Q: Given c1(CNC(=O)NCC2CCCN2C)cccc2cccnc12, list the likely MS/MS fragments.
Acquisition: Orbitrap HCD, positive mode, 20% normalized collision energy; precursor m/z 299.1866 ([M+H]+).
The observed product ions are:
m/z	Rel. Int.	annotation
81.0334	0.02	C5H5O+
115.1230	0.08	C6H15N2+
141.1022	0.89	C7H13N2O+
159.0917	1.00	C10H11N2+
160.0758	0.05
185.0711	0.05	C11H9N2O+
299.1871	0.11	C17H23N4O+
